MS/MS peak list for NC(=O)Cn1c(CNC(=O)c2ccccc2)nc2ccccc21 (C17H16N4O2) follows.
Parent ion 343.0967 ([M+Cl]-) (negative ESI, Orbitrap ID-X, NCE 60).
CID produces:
[41.9980 | 1.00; 95.0607 | 0.56; 120.0813 | 0.32; 131.0608 | 0.56]
